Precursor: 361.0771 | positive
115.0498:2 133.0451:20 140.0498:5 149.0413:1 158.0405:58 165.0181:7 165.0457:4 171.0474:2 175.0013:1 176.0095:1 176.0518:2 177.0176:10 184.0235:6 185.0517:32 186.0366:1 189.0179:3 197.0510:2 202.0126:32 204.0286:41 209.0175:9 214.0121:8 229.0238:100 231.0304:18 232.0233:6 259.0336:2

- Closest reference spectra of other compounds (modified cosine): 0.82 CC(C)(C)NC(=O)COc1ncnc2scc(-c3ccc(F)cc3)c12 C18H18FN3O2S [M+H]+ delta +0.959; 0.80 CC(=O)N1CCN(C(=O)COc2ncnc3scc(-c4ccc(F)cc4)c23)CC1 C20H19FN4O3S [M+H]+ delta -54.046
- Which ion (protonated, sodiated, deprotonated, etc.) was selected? [M+H]+
- Elemental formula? C16H13FN4O3S
- Write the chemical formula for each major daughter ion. 229.0238 C12H6FN2S+, 214.0121 C12H5FNS+
- rdbe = 12
- Resolved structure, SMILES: CNC(=O)NC(=O)COc1ncnc2scc(-c3ccc(F)cc3)c12
- Name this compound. 1-(2-{[5-(4-fluorophenyl)thieno[2,3-d]pyrimidin-4-yl]oxy}acetyl)-3-methylurea
- MS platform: Bruker timsTOF Pro 2
- Energy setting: 60 eV
- Collision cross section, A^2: 180.0
